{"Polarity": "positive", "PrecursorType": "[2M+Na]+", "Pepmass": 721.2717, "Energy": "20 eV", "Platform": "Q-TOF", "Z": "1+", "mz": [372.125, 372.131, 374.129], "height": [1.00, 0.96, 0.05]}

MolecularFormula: C18H18F3N3O
